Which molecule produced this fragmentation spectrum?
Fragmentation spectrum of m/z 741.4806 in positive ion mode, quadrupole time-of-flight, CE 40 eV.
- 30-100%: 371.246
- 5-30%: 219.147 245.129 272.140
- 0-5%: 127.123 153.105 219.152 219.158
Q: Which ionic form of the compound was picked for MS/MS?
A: [2M+H]+
Q: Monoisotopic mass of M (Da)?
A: 370.2369
Q: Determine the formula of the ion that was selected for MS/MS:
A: C42H61N8O4+
Q: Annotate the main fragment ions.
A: 371.246 C21H31N4O2+; 272.140 C15H18N3O2+; 245.129 C14H17N2O2+
Q: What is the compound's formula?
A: C21H30N4O2
Q: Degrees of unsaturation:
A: 9
Q: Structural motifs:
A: amide; secondary amine; urea; benzene ring; piperidine; pyrrolidine
Q: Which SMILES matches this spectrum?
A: c1(NC(=O)N2CC3CCNCC3C2)ccc(C(=O)N2CCCCC2C)cc1
